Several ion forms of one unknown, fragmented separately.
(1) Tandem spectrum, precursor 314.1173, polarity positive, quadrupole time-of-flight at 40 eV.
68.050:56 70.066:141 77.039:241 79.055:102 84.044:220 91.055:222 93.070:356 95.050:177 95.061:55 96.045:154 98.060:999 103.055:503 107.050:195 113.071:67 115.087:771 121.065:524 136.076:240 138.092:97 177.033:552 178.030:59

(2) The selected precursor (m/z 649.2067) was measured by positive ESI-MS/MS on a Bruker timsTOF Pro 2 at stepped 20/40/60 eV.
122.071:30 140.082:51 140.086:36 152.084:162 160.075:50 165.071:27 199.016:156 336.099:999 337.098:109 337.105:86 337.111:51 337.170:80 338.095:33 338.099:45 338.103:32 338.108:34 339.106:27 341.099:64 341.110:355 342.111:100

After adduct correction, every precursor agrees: 313.1100 from 314.1173 as [M+H]+, 313.1087 from 649.2067 as [2M+Na]+.
Formula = C13H19N3O4S
Fragments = from the [M+H]+ precursor, 121.065 C8H9O+; 115.087 C5H11N2O+; 103.055 C8H7+; 98.060 C5H8NO+; 93.070 C7H9+
Smiles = O=C1CCC(CNS(=O)(=O)N2CCCC2c2ccco2)N1
